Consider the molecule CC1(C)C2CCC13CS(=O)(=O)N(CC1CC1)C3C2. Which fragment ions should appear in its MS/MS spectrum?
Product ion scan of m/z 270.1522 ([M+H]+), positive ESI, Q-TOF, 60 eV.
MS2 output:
strong (>30%): 77.039 [C6H5+] 79.055 [C6H7+] 91.055 [C7H7+] 93.070 [C7H9+] 105.070 [C8H9+] 107.086 [C8H11+]
medium (5-30%): 65.039 [C5H5+] 67.054 [C5H7+] 81.070 [C6H9+] 109.101 [C8H13+]
weak (<5%): 96.080 [C6H10N+] 119.086 [C9H11+]
Ion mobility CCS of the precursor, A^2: 155.1
